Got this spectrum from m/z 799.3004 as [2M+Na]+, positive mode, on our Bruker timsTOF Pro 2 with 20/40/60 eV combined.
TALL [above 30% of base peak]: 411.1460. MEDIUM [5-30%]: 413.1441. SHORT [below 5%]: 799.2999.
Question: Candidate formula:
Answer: C21H25ClN2O3
Question: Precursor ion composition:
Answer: C42H50Cl2N4NaO6+
